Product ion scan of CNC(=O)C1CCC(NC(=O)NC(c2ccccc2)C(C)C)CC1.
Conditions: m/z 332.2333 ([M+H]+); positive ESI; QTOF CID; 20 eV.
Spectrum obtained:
MAJOR (> 30 %): 133.102 [C10H13+] 157.134 [C8H17N2O+] 183.113 [C9H15N2O2+]
MODERATE (5–30 %): 91.055 [C7H7+] 126.092 [C7H12NO+] 140.108 [C8H14NO+] 150.128 [C10H16N+] 188.071 332.234 [C19H30N3O2+]
MINOR (≤ 5 %): 133.066 134.069
CCS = 182.7
